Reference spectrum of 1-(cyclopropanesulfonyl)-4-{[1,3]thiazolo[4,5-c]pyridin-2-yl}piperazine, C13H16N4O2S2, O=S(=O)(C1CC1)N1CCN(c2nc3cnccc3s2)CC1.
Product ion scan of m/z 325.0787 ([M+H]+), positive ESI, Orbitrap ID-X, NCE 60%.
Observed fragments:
165.0352:100[C7H7N3S+] 164.0274:46[C7H6N3S+] 178.0431:38[C8H8N3S+] 152.0273:36[C6H6N3S+] 150.0243:29 136.0086:21[C6H4N2S+] 219.0698:14[C10H11N4S+] 137.0165:10[C6H5N2S+] 69.0570:9[C4H7N+] 187.0975:8 325.0786:5[C13H17N4O2S2+] 163.0321:4[C8H7N2S+] 193.0665:4[C9H11N3S+] 191.0383:3[C8H7N4S+] 151.0195:3[C6H5N3S+] 68.0492:3[C4H6N+]
